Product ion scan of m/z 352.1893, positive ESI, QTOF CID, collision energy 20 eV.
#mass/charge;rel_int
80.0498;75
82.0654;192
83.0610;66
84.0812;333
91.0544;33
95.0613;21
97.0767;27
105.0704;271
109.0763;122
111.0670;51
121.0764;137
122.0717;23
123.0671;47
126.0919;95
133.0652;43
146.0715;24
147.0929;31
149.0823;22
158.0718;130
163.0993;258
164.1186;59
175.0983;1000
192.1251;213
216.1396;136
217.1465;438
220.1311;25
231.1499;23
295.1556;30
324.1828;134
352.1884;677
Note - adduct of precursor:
[M+H]+
Formula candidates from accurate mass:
C12H26ClF4N5 (+2.1 ppm), C12H23F2N7O3 (-2.9 ppm), C18H21N7O (+3.6 ppm), C20H30ClNS (+9.3 ppm); 38 CHNOPSFCl formulas within 10 ppm
What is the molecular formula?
C18H21N7O
Main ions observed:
105.0704 C8H9+, 84.0812 C5H10N+, 82.0654 C5H8N+
Which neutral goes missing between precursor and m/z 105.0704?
C10H13N7O
Rings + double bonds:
12
Structure, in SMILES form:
O=C(CCc1ccccc1)N1CCC(Nc2ccc3nnnn3n2)CC1
Which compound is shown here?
3-phenyl-1-[4-({[1,2,3,4]tetrazolo[1,5-b]pyridazin-6-yl}amino)piperidin-1-yl]propan-1-one
